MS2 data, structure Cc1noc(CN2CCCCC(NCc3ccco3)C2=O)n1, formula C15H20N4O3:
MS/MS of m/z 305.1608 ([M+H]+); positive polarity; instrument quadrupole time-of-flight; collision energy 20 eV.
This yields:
Dominant (>30%):
81.034 [C5H5O+],305.162 [C15H21N4O3+]
Intermediate (5-30%):
96.081 [C6H10N+],180.114 [C9H14N3O+],225.136 [C10H17N4O2+],237.134 [C11H17N4O2+]
